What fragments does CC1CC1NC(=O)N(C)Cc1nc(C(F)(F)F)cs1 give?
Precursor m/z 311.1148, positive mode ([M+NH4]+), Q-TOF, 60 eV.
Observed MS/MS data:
strong (>30%): 125.0162 [C5H5N2S+]
medium (5-30%): 80.0504 89.0415 99.0002 153.0113 [C6H5N2OS+]
weak (<5%): 72.9851 90.0472
Collision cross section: 169.2
